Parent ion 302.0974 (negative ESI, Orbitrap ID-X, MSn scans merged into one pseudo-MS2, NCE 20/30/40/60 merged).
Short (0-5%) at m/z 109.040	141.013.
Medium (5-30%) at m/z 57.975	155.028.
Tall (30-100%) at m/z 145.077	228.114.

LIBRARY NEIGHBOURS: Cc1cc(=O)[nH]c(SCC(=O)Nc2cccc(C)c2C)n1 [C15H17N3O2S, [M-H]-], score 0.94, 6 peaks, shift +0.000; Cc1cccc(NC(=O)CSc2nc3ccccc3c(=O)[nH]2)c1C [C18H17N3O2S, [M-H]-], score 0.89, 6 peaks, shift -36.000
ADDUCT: [M-H]-
NEUTRAL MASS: 303.1041
FORMULA: C15H17N3O2S
FRAGMENTS: 145.077 C9H9N2-
GROUPS: amide; thiophene
SMILES: O=C(NC1CCC(Oc2cnccn2)CC1)c1cccs1
